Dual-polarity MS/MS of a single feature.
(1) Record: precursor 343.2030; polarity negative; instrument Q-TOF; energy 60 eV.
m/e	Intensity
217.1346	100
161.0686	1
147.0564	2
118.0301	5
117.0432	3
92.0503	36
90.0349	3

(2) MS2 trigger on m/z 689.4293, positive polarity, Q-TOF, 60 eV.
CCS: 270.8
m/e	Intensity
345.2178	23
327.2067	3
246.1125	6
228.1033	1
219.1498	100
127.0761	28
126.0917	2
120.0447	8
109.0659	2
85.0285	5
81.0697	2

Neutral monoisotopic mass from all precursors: 344.2103 from 343.2030 as [M-H]-; 344.2110 from 689.4293 as [2M+H]+.
FORMULA	C20H28N2O3
FRAGMENTS	from the [M-H]- precursor, 217.1346 C13H17N2O-; 118.0301 C7H4NO-; 92.0503 C6H6N-
SMILES	O=C(CCC1CCCO1)Nc1ccc(C(=O)N2CCCCCC2)cc1
